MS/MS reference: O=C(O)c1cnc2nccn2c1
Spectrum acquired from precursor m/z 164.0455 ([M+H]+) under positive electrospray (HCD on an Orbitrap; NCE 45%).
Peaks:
Mass, intensity, Ion
79.0289, 24, 
93.0445, 37, 
97.0394, 168, 
108.0554, 26, 
118.0398, 999, C6H4N3+
120.0555, 328, C6H6N3+
136.0504, 668, C6H6N3O+
164.0454, 371, C7H6N3O2+
